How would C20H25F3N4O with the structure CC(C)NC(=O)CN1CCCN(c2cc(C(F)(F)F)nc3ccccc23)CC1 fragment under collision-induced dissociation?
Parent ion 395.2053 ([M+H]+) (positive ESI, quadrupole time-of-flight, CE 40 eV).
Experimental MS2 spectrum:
# ABUNDANT (over 30%)
308.1374 [C16H17F3N3+]	251.0797 [C13H10F3N2+]	265.0949 [C14H12F3N2+]	253.0952 [C13H12F3N2+]	225.0636 [C11H8F3N2+]	239.0799 [C12H10F3N2+]	395.2056 [C20H26F3N4O+]
# LESS ABUNDANT (5 to 30%)
198.0532 [C10H7F3N+]
Ion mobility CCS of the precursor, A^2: 185.9
